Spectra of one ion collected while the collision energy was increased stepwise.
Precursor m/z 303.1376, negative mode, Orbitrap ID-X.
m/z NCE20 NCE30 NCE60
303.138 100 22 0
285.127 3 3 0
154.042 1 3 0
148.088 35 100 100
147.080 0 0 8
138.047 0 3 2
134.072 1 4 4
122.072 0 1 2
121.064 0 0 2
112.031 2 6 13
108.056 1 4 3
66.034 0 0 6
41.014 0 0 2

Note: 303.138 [C14H16FN6O-] is the top peak at low CE, replaced by 148.088 [C8H10N3-] once the energy is high.
Adduct: [M-H]-
Fragments: 148.088 C8H10N3-, 112.031 C4H3FN3-
Formula: C14H17FN6O
Smiles: Fc1cnc(NCC2CCC(c3nc(C4CC4)n[nH]3)O2)nc1
